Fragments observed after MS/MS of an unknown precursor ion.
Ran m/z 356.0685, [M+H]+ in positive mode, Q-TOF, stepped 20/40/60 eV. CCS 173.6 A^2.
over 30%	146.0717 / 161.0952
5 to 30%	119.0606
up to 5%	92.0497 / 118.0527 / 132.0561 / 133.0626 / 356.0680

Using [M+H]+, the arithmetic 356.0685 - 1.0073 gives 355.0612 Da for M.
Formula: C15H12F3N3O2S, +2.8 ppm, RDBE 10 (one of 127 candidates at 10 ppm).
Fragment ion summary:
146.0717 C8H8N3+, loss of C7H5F3O2S
132.0561 C7H6N3+, loss of C8H7F3O2S
119.0606 C7H7N2+, loss of C8H6F3NO2S
Substructure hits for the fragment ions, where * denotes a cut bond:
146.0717 *CNc1ccc(C#N)cc1N*
132.0561 *Nc1ccc(C#N)cc1N*
Record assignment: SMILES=CCNc1ccc(C#N)cc1NS(=O)(=O)c1ccc(F)c(F)c1F; formula=C15H12F3N3O2S
